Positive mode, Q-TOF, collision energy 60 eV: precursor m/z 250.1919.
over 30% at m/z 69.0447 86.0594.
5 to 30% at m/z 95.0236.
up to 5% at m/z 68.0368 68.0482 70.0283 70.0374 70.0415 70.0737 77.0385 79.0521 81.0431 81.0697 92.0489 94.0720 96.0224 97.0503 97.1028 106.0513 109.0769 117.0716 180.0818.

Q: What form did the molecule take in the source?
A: [M+H]+
Q: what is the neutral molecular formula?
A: C14H23N3O
Q: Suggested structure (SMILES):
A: CCC1(CNC(=O)C(C)Cn2ccnc2)CCC1
